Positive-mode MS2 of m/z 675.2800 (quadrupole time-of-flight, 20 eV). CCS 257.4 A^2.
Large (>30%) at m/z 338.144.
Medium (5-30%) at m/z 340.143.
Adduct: [2M+H]+
Formula: C18H19N5S
Fragments: 338.144 C18H20N5S+
